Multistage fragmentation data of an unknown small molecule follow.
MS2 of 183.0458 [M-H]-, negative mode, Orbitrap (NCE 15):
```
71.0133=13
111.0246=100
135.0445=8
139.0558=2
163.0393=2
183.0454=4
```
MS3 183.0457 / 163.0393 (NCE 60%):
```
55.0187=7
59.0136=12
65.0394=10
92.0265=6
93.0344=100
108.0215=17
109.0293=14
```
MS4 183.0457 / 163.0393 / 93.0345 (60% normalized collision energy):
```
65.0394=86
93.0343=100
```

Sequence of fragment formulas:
C9H8FO3-, minus FH gives C9H7O3-, minus C3H2O2 gives C6H5O-
Q: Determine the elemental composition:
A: C9H9FO3
Q: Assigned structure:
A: CC(Oc1ccccc1F)C(=O)O
Q: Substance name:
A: 2-(2-fluorophenoxy)propanoic acid
